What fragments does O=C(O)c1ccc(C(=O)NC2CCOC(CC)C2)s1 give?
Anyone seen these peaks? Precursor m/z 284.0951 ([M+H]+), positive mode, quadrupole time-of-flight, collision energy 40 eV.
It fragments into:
big peaks [above 30% of base peak]: 154.980
mid-size peaks [5-30%]: 95.086 / 110.990 / 172.007
small peaks [below 5%]: 82.995 / 85.010 / 93.070 / 129.001
